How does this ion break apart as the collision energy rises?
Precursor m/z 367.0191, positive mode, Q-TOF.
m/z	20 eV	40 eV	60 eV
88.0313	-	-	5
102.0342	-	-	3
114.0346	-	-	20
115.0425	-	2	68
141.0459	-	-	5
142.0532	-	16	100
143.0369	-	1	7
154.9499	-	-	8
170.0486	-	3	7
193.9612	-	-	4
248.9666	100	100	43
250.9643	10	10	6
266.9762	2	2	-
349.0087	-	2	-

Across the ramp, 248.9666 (C10H6BrN2O+) is the base peak at the low end and 142.0532 (C9H6N2+) at the high end.
Ion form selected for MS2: [M+H]+
Which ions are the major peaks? 248.9666 C10H6BrN2O+; 142.0532 C9H6N2+
From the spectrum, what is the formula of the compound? C17H11BrN4O
Any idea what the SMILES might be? Brc1cccc(-n2ccc(C(=O)Nc3ccc(C#N)cc3)n2)c1
Assigned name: 1-(3-bromophenyl)-N-(4-cyanophenyl)-1H-pyrazole-3-carboxamide
